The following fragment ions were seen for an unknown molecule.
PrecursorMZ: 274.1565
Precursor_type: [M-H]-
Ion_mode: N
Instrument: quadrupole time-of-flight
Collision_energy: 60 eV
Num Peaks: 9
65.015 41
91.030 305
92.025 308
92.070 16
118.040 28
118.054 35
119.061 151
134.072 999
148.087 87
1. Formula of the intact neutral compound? C15H21N3O2
2. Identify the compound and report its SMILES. O=C(O)CCC1CCCN(c2ccnc(C3CC3)n2)C1
